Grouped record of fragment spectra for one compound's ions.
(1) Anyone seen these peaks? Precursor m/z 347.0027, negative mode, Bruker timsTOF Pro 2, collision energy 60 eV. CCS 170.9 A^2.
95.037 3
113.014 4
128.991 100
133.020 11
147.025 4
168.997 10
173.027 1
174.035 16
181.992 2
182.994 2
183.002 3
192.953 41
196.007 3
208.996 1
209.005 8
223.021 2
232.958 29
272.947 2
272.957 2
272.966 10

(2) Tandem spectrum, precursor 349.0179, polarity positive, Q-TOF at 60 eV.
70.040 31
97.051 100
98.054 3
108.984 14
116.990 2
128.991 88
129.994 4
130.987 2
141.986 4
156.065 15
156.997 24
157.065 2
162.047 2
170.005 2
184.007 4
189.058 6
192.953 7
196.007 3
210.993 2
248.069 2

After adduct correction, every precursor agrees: 348.0100 from 347.0027 as [M-H]-; 348.0106 from 349.0179 as [M+H]+.
1. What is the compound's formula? C11H10ClFN4O4S
2. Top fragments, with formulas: from the [M+H]+ precursor, 192.953 C6H3ClFO2S+, 128.991 C6H3ClF+, 108.984 C6H2Cl+, 97.051 C3H5N4+, 70.040 C2H4N3+
3. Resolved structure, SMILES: COC(=O)Cn1cnc(NS(=O)(=O)c2ccc(F)c(Cl)c2)n1
